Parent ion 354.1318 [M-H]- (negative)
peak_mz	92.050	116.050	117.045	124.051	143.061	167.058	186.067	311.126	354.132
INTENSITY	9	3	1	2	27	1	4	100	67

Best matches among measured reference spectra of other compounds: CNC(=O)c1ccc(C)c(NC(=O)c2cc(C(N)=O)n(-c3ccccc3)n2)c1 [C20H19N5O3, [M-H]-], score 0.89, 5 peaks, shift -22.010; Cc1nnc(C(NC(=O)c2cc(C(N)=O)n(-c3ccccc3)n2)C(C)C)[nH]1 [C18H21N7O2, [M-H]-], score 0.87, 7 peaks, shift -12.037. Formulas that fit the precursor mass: C16H17N7O3 (-0.6 ppm), C13H26FN3O3S2 (-2.5 ppm), C15H22ClN5O3 (-5.7 ppm), C12H21N9S2 (+8.3 ppm); 65 CHNOPSFCl formulas within 10 ppm. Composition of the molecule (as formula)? C16H17N7O3. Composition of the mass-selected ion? C16H16N7O3-. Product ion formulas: 311.126 C15H15N6O2-, 186.067 C10H8N3O-, 143.061 C9H7N2-. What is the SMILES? NC(=O)c1cc(C(=O)NCCCc2nc(=O)[nH][nH]2)nn1-c1ccccc1. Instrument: Bruker timsTOF Pro 2. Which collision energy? stepped 20/40/60 eV. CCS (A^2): 196.2.
